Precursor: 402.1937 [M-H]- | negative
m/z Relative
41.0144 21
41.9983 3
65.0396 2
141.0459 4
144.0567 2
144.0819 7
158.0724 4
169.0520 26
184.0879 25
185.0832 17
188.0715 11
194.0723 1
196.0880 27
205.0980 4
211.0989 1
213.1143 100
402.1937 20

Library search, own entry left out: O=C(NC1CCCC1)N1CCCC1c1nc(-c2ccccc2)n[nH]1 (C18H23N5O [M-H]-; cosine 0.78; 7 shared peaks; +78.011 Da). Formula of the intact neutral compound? C23H25N5O2. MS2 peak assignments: 213.1143 C12H13N4-, 196.0880 C12H10N3-, 169.0520 C9H5N4-. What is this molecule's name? 3,5-dimethyl-N-{2-oxo-2-[2-(3-phenyl-1H-1,2,4-triazol-5-yl)pyrrolidin-1-yl]ethyl}benzamide. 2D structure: Cc1cc(C)cc(C(=O)NCC(=O)N2CCCC2c2nc(-c3ccccc3)n[nH]2)c1. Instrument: Orbitrap ID-X, MSn scans merged into one pseudo-MS2. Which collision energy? NCE 20/40/45/60 merged.
